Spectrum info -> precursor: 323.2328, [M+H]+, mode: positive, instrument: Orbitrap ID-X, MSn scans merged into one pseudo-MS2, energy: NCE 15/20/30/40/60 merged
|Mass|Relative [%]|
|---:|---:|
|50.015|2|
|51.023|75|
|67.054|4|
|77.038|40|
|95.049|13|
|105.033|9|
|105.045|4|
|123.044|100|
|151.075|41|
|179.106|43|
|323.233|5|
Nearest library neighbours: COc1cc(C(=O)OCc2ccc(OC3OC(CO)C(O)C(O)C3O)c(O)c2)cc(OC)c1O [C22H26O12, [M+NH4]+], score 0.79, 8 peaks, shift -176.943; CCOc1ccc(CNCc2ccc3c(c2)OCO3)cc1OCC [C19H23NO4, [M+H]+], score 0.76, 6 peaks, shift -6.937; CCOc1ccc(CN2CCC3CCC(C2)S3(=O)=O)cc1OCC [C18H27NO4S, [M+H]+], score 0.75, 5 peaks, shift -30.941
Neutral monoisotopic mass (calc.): 322.2256
Formulas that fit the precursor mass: C18H30N2O3 (-0.4 ppm), C13H31ClN6O (+2.3 ppm), C12H31N6O2P (+2.8 ppm), C15H31FN2O4 (-3.9 ppm), C11H27FN8O2 (+4.4 ppm); 7 CHNOPSFCl formulas within 5 ppm
Molecular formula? C18H30N2O3
Does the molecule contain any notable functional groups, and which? secondary amine, tertiary amine, benzene ring, morpholine
Suggested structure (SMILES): CCOc1ccc(CNCCCN2CCOCC2)cc1OCC
